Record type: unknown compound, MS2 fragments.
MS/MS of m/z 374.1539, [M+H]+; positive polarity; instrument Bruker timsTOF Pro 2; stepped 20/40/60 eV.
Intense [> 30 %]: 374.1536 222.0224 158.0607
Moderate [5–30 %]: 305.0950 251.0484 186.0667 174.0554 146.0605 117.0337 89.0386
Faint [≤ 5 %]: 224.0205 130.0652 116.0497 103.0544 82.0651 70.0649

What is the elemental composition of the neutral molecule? C19H23N3O3S. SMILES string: Cc1nc(-c2ccc(S(=O)(=O)N3CCC(N4CC=CC4)CC3)cc2)co1. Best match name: 4-(2,5-dihydro-1H-pyrrol-1-yl)-1-[4-(2-methyl-1,3-oxazol-4-yl)benzenesulfonyl]piperidine.
